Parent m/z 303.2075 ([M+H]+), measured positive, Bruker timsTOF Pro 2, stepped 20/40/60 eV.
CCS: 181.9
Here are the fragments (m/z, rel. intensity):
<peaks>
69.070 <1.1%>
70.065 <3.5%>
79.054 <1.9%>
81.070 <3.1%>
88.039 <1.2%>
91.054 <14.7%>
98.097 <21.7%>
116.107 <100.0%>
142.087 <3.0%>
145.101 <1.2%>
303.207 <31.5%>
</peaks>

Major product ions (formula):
116.107 C6H14NO+, 98.097 C6H12N+, 91.054 C7H7+, 81.070 C6H9+, 70.065 C4H8N+
Are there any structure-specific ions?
91.054 = benzyl/tropylium
Identify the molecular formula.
C18H26N2O2
Structural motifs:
alcohol; urea; benzene ring; piperidine
Inferred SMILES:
OCC1CCCN(C(=O)NC2CCC(c3ccccc3)C2)C1
